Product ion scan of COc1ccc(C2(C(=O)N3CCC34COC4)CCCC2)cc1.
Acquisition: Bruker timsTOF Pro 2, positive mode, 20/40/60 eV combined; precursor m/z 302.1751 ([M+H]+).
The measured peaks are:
	[67.0542,29]
	[77.0385,46]
	[78.0460,23]
	[82.0652,37]
	[91.0547,78]
	[121.0653,999]
	[128.0694,25]
	[134.0711,45]
	[175.1125,465]
	[274.1442,28]
	[302.1761,653]
